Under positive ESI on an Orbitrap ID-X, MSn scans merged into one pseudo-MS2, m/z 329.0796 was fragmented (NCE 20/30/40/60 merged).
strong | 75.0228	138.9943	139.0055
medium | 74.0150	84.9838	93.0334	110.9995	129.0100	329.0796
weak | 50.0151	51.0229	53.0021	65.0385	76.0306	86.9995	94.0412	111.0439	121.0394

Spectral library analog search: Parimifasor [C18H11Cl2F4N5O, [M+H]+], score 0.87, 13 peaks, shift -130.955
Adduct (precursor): [M+H]+
Predicted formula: C16H13ClN4O2
Major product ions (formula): 138.9943 C7H4ClO+, 110.9995 C6H4Cl+, 93.0334 C6H5O+, 75.0228 C6H3+, 74.0150 C6H2+
Which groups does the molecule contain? methoxy, benzene ring, aryl chloride
What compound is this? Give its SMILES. COc1ccc(-c2nc(N)n(C(=O)c3ccccc3Cl)n2)cc1
